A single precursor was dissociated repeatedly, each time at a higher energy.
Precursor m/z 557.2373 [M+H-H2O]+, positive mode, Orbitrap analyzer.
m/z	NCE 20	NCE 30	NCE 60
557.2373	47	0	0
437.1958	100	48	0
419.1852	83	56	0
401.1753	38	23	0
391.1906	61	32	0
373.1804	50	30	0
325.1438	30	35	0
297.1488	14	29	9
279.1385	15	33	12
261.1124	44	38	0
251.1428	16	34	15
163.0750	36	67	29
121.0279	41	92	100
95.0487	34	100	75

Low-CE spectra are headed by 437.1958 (C26H29O6+); high-CE spectra are headed by 121.0279 (C7H5O2+).
- Annotate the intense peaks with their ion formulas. 437.1958 C26H29O6+; 419.1852 C26H27O5+; 391.1906 C25H27O4+; 325.1438 C20H21O4+; 261.1124 C15H17O4+; 163.0750 C10H11O2+; 121.0279 C7H5O2+; 95.0487 C6H7O+
- Neutral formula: C30H38O11
- How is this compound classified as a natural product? Terpenoids > Triterpenoids
- Substance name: Isochuanliansu
- Resolved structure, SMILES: OC1CC(OC(C)=O)C2(C)C(O)OCC13C2CC(O)C1(C)C2C(=O)CC(c4ccoc4)C2(C)C(OC(C)=O)C(=O)C13
